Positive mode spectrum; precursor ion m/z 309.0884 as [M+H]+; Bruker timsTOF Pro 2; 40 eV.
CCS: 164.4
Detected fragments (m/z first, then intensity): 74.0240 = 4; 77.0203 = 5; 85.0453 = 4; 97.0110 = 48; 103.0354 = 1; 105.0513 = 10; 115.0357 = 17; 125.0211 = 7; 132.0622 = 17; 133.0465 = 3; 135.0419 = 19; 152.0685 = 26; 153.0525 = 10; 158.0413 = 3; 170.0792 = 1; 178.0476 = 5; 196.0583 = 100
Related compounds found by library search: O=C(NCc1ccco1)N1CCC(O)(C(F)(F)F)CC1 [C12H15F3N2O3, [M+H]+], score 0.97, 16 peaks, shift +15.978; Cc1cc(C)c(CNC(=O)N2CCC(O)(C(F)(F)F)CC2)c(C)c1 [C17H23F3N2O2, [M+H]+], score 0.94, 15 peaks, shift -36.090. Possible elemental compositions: C14H19ClF2OS (-0.6 ppm), C12H15F3N2O2S (+1.6 ppm), C8H17N6O3PS (-3.0 ppm); 63 CHNOPSFCl formulas within 10 ppm. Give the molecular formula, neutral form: C12H15F3N2O2S. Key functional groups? alcohol, urea, piperidine, thiophene, trifluoromethyl. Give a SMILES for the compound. O=C(NCc1cccs1)N1CCC(O)(C(F)(F)F)CC1.
